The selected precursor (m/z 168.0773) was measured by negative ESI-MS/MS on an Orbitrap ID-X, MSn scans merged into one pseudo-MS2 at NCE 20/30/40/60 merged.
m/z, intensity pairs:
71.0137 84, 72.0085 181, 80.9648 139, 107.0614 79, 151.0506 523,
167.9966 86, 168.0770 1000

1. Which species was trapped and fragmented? [M-H]-
2. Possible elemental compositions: C7H11N3O2 (-3.3 ppm)
3. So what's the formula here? C7H11N3O2
4. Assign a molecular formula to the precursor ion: C7H10N3O2-
